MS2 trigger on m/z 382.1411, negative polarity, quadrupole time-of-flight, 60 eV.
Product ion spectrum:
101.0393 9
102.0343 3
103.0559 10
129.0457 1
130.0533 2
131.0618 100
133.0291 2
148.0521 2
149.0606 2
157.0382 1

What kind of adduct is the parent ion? [M-H]-
MS2 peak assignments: 131.0618 C8H7N2-; 103.0559 C8H7-; 101.0393 C8H5-
Looking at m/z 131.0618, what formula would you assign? C8H7N2-
Elemental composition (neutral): C20H21N3O5
In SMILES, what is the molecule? COc1ccc(C(CC(=O)O)NC(=O)Cc2n[nH]c3ccccc23)cc1OC
